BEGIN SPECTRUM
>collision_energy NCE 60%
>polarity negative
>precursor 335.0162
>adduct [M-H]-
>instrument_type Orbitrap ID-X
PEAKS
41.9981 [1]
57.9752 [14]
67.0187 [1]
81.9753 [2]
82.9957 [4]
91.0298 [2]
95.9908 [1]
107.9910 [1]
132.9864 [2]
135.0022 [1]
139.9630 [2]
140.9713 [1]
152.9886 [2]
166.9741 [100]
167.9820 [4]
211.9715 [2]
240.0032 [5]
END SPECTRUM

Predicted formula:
C14H12N2O4S2
Elucidated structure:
O(CC)C(=O)c1sc(NC(=O)c2ccco2)c(SC#N)c1C
